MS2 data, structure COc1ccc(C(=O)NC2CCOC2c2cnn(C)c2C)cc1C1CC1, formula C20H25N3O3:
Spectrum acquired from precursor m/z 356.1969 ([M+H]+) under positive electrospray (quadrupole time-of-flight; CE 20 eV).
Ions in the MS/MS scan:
HIGH	175.0762 [C11H11O2+]
MID	164.1193 [C9H14N3+] 260.1290 [C15H18NO3+] 356.1979 [C20H26N3O3+]
CCS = 197.1
